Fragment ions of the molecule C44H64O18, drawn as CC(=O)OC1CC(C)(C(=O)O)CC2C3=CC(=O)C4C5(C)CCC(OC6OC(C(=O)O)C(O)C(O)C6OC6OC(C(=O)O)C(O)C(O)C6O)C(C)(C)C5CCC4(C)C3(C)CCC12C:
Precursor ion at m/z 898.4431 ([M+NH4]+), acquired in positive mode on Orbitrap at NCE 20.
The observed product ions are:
511.252 24
511.342 999
529.352 70
705.385 27
